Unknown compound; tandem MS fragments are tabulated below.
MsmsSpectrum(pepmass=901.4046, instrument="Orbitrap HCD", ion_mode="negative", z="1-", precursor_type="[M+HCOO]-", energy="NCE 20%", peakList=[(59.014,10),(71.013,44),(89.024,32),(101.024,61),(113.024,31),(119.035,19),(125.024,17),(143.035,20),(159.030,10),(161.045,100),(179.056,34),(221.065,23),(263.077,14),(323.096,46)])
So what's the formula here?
C42H64O18
Canonical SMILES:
OC1C(CO)OC(OCC2OC(OC3C(C)OC(OC4CCC5(C)C(CCC6C5CC5C(=C)C(C7=CC(=O)OC7)CCC56O)C4)C(O)C3OC)C(O)C(O)C2O)C(O)C1O
